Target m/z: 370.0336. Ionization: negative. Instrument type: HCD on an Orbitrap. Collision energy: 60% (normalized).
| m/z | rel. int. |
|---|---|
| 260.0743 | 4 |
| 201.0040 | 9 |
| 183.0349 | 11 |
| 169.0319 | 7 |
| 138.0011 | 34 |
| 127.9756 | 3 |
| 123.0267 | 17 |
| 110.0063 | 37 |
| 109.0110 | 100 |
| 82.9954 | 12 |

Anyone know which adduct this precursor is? [M+Cl]-. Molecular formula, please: C16H17NO3S2. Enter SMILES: CCOC(=O)c1sc(NC(=O)CSc2ccccc2)cc1C.
